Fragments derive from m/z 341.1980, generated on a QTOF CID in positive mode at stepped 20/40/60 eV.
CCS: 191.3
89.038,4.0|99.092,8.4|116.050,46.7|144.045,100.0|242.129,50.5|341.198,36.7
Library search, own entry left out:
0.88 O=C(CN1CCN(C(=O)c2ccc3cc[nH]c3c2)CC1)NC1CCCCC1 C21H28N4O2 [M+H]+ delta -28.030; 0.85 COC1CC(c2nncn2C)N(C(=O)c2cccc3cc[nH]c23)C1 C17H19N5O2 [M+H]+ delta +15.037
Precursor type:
[M+H]+
Top-ranked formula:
C19H24N4O2
Precursor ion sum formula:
C19H25N4O2+
Q: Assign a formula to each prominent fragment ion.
242.129 C14H16N3O+, 144.045 C9H6NO+, 116.050 C8H6N+, 99.092 C5H11N2+
Predicted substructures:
amide, tertiary amine, benzene ring, indole, piperazine
Assigned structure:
O=C(CCN1CCN(C(=O)c2cccc3cc[nH]c23)CC1)NC1CC1
